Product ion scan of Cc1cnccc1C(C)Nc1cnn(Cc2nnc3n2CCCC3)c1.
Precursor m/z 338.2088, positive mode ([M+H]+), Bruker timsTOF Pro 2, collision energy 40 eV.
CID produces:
high (over 30%) | 136.087
mid (5 to 30%) | 120.081 121.089 219.135
low (up to 5%) | 93.057 94.065 190.109
